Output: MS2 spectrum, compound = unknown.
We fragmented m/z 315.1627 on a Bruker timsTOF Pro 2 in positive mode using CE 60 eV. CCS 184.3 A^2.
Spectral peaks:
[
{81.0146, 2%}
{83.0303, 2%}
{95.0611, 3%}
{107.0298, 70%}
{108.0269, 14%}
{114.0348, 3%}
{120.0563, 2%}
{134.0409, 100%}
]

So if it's [M+H]+, the molecule itself is 315.1627 - 1.0073 = 314.1554 Da.
How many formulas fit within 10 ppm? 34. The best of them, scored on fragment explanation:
C14H20F2N4O2 0.0 ppm, 98%
C17H19FN4O +3.6 ppm, 100%
C10H16F2N10 +8.5 ppm, 100%
Fragment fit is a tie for C17H19FN4O and C10H16F2N10. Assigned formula C17H19FN4O (+3.6 ppm, RDBE 10).
Fragment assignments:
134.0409 C8H5FN+, loss of C9H15N3O
107.0298 C7H4F+, loss of C10H16N4O
Substructure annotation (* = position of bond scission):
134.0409 *Cc1ccc(F)c(C#N)c1
107.0298 *Cc1ccc(F)c(*)c1
Formula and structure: C17H19FN4O; CCn1cc(C2CN(Cc3ccc(F)c(C#N)c3)CCO2)cn1
